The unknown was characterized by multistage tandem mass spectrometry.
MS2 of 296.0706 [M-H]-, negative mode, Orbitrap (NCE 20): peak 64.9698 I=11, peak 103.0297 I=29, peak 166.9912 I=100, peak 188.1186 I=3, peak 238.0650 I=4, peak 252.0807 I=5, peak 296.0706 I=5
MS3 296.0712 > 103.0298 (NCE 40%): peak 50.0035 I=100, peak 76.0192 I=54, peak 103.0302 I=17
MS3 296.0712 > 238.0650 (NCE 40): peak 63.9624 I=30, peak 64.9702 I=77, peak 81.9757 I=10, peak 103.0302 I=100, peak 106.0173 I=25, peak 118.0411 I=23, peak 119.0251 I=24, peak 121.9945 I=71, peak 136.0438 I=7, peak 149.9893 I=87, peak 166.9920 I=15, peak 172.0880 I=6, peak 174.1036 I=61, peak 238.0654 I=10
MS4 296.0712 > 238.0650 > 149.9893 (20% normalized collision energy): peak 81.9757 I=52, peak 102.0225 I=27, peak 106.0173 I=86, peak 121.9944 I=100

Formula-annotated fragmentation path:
C12H14N3O4S- -(C6H11NO4S)-> C6H3N2-
C12H14N3O4S- -(C2H2O2)-> C10H12N3O2S- -(C4H10NO)-> C6H2N2OS-
formula: C12H15N3O4S
smiles: c1(C#N)cncc(S(=O)(=O)N(CC(=O)O)CC(C)C)c1
